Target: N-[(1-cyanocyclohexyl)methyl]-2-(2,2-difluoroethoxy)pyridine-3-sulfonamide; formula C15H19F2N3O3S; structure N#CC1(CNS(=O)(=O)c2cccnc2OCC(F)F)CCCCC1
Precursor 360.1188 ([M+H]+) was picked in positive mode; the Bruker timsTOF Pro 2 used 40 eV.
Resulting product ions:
Peak m/z | 96.025 | 110.097 | 138.035 | 158.042 | 160.056 | 222.004 | 224.019
RelativeIntensity | 44 | 17 | 19 | 100 | 6 | 20 | 7
